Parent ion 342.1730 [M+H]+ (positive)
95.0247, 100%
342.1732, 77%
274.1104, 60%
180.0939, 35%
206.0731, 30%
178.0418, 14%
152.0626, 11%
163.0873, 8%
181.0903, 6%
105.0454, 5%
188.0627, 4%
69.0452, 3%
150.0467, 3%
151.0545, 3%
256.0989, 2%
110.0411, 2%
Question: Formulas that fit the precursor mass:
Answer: C18H20FN5O (+1.6 ppm), C18H28FNS2 (+2.9 ppm), C13H29ClN3O3P (+6.5 ppm); 37 CHNOPSFCl formulas within 10 ppm
Question: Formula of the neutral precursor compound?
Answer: C18H20FN5O
Question: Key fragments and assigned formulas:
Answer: 274.1104 C13H13FN5O+; 180.0939 C9H11FN3+; 95.0247 C4H3N2O+
Question: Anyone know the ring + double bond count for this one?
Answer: 11
Question: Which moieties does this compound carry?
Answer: amide; benzene ring; imidazole; pyrazole; aryl fluoride
Question: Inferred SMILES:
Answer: CCn1c(NC(=O)c2ccnn2C2CCCC2)nc2ccc(F)cc21
Question: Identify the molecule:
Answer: 1-cyclopentyl-N-(1-ethyl-6-fluoro-1H-1,3-benzodiazol-2-yl)-1H-pyrazole-5-carboxamide
Question: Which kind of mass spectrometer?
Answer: Bruker timsTOF Pro 2
Question: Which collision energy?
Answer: stepped 20/40/60 eV
Question: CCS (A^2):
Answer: 185.7
